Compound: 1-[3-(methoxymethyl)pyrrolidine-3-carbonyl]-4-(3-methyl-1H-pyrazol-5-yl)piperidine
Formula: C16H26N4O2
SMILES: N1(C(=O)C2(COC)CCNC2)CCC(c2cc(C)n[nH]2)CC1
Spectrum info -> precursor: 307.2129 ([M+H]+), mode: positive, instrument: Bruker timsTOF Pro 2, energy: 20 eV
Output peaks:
MZ, Height, Annotation
307.2131, 100.0, C16H27N4O2+
275.1868, 21.4, C15H23N4O+
246.1605, 2.3, C14H20N3O+
178.1341, 48.7, C10H16N3+
166.1339, 26.1, C9H16N3+
164.1182, 3.2, C9H14N3+
142.0871, 3.9, C7H12NO2+
110.0604, 13.0, C6H8NO+
Ion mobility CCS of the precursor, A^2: 178.8
